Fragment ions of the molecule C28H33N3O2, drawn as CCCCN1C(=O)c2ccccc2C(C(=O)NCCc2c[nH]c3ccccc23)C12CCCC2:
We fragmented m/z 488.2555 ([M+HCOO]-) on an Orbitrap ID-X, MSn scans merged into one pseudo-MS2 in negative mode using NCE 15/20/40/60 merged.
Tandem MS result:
41.998 26
44.998 9
68.050 2
157.101 4
160.040 20
183.081 26
185.071 7
256.169 100
303.112 10
442.248 42
